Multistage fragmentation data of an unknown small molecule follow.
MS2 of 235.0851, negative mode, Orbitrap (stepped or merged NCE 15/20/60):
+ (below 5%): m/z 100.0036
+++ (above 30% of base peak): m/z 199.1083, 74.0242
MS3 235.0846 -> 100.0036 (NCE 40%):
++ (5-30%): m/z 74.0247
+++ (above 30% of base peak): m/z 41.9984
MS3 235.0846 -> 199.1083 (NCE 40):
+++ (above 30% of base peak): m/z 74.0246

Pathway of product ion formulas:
C9H16ClN2O3- -(C6H14ClN)-> C3H2NO3-
C9H16ClN2O3- -(ClH)-> C9H15N2O3-
Question: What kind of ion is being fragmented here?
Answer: [M+Cl]-
Question: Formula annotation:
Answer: C9H16N2O3
Question: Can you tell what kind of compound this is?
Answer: Organic acids and derivatives / Carboxylic acids and derivatives
Question: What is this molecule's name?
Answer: N-[(CYCLOHEXYLAMINO)CARBONYL]GLYCINE
Question: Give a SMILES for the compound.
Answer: O=C(O)CNC(=O)NC1CCCCC1
